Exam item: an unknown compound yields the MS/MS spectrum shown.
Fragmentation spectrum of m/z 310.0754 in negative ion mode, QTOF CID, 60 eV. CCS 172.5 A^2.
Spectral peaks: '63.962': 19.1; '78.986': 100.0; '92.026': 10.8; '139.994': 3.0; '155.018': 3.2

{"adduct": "[M-H]-", "neutral_mass": "311.0827", "precursor_ion": "C14H16NO5S-", "formula": "C14H17NO5S", "rdbe": "7", "smiles": "CS(=O)(=O)c1cccc(C(=O)N2CCCC(C(=O)O)C2)c1"}
